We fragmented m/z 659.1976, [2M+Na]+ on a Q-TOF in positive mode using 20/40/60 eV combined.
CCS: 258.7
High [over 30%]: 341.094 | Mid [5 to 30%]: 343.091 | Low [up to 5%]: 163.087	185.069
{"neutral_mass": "318.1038", "precursor_ion": "C32H36N4NaO6S2+", "fragments": "185.069 C9H10N2NaO+", "formula": "C16H18N2O3S", "rdbe": "9", "groups": "amide, sulfone, benzene ring, pyridine", "smiles": "Cc1ccc(S(=O)(=O)CC(C)NC(=O)c2ccccn2)cc1"}
